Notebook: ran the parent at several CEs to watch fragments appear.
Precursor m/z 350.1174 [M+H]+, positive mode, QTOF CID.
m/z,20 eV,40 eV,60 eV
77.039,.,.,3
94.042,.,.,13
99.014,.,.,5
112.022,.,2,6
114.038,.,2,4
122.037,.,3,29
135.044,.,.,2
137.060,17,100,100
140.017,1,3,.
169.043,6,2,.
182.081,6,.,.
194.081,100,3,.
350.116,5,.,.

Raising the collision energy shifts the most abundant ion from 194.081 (C10H12NO3+) to 137.060 (C8H9O2+).
FORMULA	C16H19N3O4S
SMILES	CCc1ncc(C(=O)NCc2ccc(OCC(N)=O)c(OC)c2)s1
